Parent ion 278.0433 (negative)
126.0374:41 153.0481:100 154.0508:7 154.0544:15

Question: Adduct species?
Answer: [M-H]-
Question: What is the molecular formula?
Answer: C12H13N3OS2
Question: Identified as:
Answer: 1-(4,5,6,7-tetrahydro-1,3-benzothiazol-2-yl)-3-(thiophen-3-yl)urea
Question: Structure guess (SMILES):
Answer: O=C(Nc1ccsc1)Nc1nc2c(s1)CCCC2
Question: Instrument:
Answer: Bruker timsTOF Pro 2
Question: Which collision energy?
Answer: 40 eV
Question: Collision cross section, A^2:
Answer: 166.9
